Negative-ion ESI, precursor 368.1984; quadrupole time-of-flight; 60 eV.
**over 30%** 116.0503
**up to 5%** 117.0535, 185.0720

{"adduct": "[M-H]-", "formula": "C21H27N3O3", "precursor_ion": "C21H26N3O3-", "fragments": "116.0503 C8H6N-", "name": "2-{4-[1-(2-methoxyethyl)cyclobutanecarbonyl]piperazine-1-carbonyl}-1H-indole", "smiles": "COCCC1(C(=O)N2CCN(C(=O)c3cc4ccccc4[nH]3)CC2)CCC1"}
